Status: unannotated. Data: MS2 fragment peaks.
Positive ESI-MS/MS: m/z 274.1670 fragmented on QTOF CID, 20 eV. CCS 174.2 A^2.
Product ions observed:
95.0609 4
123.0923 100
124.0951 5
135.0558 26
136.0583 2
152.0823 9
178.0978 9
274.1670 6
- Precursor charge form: [M+H]+
- What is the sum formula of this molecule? C14H19N5O
- What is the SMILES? CCn1cc(C(C)NC(=O)c2cc3n(n2)CCC3)cn1
